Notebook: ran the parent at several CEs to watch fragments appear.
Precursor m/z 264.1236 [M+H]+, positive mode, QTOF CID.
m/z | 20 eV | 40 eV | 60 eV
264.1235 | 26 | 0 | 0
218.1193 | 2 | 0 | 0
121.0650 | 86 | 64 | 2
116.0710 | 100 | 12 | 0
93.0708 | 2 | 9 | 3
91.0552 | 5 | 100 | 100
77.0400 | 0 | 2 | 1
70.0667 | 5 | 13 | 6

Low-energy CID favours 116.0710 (C5H10NO2+), whereas high-energy CID favours 91.0552 (C7H7+).
Annotated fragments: 121.0650 C8H9O+; 116.0710 C5H10NO2+; 91.0552 C7H7+; 70.0667 C4H8N+
Give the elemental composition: C14H17NO4
Annotation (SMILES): COc1ccccc1CC(=O)N1CCCC1C(=O)O
Identified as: (2R)-1-[2-(2-methoxyphenyl)acetyl]pyrrolidine-2-carboxylic acid
